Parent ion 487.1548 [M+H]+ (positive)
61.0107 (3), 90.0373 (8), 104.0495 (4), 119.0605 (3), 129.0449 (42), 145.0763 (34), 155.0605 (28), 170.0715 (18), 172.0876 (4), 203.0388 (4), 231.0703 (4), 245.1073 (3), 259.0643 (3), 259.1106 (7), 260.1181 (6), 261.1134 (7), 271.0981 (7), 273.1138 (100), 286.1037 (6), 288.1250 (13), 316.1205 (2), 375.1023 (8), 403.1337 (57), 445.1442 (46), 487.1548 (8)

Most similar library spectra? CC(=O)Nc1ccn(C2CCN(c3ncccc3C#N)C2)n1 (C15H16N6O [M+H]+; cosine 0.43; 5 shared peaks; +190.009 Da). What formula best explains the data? C25H22N6O3S. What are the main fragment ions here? 445.1442 C23H21N6O2S+; 403.1337 C21H19N6OS+; 145.0763 C9H9N2+. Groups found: amide, thioether, benzene ring, pyrazole. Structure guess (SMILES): CCSc1nnc2c(n1)OC(c1cn(C(C)=O)nc1-c1ccccc1)N(C(C)=O)c1ccccc1-2. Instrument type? Orbitrap ID-X. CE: stepped or merged NCE 20/30/60.
